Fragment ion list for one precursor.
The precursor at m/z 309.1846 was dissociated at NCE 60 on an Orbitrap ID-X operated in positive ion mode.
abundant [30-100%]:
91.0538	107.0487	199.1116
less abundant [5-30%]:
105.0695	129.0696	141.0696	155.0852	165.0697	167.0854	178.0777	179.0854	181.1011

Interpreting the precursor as [M+H]+ gives M = 309.1846 - 1.0073, i.e. 308.1773 Da.
Neutral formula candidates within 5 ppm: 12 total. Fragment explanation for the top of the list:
C11H22F2N6O2 +0.3 ppm, 57%
C21H24O2 -1.0 ppm, 100%
C12H26FN4O2P -1.4 ppm, 52%
C14H21FN6O +4.0 ppm, 74%
C21H24O2 (-1.0 ppm, RDBE 10) gives the best fit to the product ions.
Proposed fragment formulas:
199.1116 C14H15O+, loss of C7H10O
179.0854 C14H11+, loss of C7H14O2
167.0854 C13H11+, loss of C8H14O2
165.0697 C13H9+, loss of C8H16O2
129.0696 C10H9+, loss of C11H16O2
107.0487 C7H7O+, loss of C14H18O
91.0538 C7H7+, loss of C14H18O2
The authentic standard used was Gestrinone, C21H24O2, SMILES C1(O)(C#C)CCC2C3CCC4=CC(=O)CCC4=C3C=CC21CC.
